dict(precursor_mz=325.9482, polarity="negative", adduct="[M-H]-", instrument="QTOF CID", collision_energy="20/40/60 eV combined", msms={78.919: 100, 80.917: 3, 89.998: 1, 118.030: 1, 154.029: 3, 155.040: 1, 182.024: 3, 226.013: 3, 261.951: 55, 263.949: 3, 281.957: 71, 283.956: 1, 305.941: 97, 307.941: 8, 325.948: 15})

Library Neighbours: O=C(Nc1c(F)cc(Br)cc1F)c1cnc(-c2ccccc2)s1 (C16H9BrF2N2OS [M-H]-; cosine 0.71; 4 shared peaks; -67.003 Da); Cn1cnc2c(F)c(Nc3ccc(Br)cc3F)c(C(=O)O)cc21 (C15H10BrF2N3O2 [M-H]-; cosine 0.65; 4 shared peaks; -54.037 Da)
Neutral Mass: 326.9542
Formula: C12H7BrFNO4
Fragments: 305.941 C12H5BrNO4-, 281.957 C11H6BrFNO2-, 261.951 C11H5BrNO2-, 182.024 C11H4NO2-, 78.919 Br-
Neutral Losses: FH (hydrogen fluoride) to 305.941; CO2 (carbon dioxide) to 281.957
Smiles: O=C(O)c1ccc(F)c(NC(=O)c2coc(Br)c2)c1
Name: 3-(5-bromofuran-3-amido)-4-fluorobenzoic acid
